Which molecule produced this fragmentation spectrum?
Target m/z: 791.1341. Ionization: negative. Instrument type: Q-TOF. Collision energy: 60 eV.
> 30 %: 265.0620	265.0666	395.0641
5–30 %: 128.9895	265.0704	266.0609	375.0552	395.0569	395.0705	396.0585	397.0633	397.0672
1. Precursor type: [2M-H]-
2. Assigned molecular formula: C18H18ClFN2O3S
3. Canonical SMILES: O=C(Nc1ccc(S(=O)(=O)NC2CCCC2)cc1)c1ccc(Cl)cc1F
